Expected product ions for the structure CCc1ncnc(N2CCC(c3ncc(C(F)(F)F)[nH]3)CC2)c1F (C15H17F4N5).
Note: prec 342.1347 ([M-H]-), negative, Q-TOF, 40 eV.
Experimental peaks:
(125.0391 4), (140.0626 100) <C6H7FN3->, (149.0520 7) <C8H6FN2->, (169.0586 5) <C8H7F2N2->, (174.0413 11), (189.0649 73) <C8H8F3N2->, (201.0649 11) <C9H8F3N2->, (262.1105 2)
(282.1156 3) <C15H13FN5->, (294.0982 5) <C13H11F3N5->, (302.1225 3) <C15H14F2N5->, (322.1289 4) <C15H15F3N5->, (342.1363 54) <C15H16F4N5->
